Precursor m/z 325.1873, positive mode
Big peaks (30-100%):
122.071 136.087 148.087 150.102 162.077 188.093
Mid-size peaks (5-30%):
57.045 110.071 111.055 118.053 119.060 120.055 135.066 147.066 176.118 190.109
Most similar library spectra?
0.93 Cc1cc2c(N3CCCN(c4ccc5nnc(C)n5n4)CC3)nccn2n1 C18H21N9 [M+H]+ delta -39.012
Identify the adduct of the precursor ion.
[M+H]+
Neutral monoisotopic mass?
324.1811
Identify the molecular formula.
C16H20N8
Output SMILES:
Cc1ccnc(N2CCCN(c3ccc4nnc(C)n4n3)CC2)n1
Instrument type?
Orbitrap ID-X
Energy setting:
NCE 60
